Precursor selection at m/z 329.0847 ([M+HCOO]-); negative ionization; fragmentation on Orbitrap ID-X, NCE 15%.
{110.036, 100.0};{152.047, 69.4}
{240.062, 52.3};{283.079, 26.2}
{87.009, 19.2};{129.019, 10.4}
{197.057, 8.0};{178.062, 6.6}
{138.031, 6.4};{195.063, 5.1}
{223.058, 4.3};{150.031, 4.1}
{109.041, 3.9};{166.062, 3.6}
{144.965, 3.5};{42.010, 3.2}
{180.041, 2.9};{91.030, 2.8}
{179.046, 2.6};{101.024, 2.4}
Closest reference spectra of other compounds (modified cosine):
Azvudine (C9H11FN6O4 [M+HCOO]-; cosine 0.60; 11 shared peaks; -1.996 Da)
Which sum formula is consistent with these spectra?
C9H12N6O5
What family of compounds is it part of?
Organic oxygen compounds > Organooxygen compounds > Carbohydrates and carbohydrate conjugates
Compound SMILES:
[N-]=[N+]=NC1(CO)OC(n2ccc(N)nc2=O)C(O)C1O
Molecule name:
4'-Azidocytidine
